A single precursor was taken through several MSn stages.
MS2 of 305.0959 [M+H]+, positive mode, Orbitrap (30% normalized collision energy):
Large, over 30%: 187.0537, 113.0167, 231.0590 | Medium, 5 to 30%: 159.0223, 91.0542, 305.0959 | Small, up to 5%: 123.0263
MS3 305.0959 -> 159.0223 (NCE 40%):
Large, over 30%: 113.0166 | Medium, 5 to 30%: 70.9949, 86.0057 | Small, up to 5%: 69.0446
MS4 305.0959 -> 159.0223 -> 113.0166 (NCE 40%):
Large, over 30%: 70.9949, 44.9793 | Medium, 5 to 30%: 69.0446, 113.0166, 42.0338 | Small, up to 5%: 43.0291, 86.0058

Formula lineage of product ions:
C15H17N2O3S+ -(C10H10O)-> C5H7N2O2S+ -(CH2O2)-> C4H5N2S+
Formula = C15H16N2O3S
Smiles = CCOC(=O)Cc1csc(NC(=O)Cc2ccccc2)n1
